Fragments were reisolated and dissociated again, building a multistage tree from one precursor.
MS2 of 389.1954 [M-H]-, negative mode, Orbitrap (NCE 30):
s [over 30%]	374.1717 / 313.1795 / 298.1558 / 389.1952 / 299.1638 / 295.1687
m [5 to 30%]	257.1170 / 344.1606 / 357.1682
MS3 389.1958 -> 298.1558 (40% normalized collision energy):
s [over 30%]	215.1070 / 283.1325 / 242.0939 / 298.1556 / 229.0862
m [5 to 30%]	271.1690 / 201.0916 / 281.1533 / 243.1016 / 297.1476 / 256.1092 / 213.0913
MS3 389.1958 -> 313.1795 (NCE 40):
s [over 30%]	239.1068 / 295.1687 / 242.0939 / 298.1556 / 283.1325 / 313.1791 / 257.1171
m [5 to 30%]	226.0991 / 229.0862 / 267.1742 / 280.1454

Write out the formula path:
C22H29O6- -(C3H7O3)-> C19H22O3-
C22H29O6- -(C2H4O3)-> C20H25O3-
Formula: C22H30O6
Class: Lipids and lipid-like molecules > Prenol lipids > Terpene lactones
Smiles: COc1c(C(C)C)c(O)c(O)c2c1C(OC)C1OC(=O)C23CCCC(C)(C)C13
Name: 11,12-Dihydroxy-7,14-dimethoxy-8,11,13-abietatrien-20,6-olide
